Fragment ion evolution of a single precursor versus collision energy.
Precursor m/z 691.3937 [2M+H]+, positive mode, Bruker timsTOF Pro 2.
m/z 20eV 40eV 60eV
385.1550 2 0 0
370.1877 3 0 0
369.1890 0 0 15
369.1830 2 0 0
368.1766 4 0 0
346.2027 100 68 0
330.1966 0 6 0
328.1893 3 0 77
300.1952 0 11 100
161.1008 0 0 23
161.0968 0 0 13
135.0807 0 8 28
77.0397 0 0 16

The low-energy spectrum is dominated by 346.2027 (C20H28NO4+), the high-energy spectrum by 300.1952 (C19H26NO2+).
fragments: 346.2027 C20H28NO4+, 328.1893 C20H26NO3+, 300.1952 C19H26NO2+, 161.0968 C11H13O+, 135.0807 C9H11O+, 77.0397 C6H5+
formula: C20H27NO4
smiles: COc1ccc2c(c1)N(C(=O)CC1(C(=O)O)CCCCC1)CCCC2
